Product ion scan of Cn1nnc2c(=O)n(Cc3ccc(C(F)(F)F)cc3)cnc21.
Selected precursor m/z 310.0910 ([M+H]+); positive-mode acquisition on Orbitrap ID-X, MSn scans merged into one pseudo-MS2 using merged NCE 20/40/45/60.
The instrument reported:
159.0415 / 100, 109.0447 / 68, 310.0909 / 40, 83.0290 / 15, 57.0134 / 8, 89.0385 / 7, 99.0228 / 7, 147.0352 / 5, 139.0353 / 4, 90.0463 / 4, 63.0228 / 3, 119.0291 / 3
